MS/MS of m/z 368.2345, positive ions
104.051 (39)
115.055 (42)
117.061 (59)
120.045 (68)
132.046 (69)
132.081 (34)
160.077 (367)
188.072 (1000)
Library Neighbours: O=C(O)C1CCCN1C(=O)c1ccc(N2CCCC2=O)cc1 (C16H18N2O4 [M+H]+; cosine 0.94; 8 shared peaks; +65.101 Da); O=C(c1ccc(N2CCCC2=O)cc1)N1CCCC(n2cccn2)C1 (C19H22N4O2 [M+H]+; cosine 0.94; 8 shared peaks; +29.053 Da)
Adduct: [M+H]+
Formula: C22H29N3O2
Smiles: O=C(c1ccc(N2CCCC2=O)cc1)N1CCC2C(CCCN2C2CC2)C1
Instrument: Bruker timsTOF Pro 2
Collision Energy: 60 eV
Ccs: 202.8
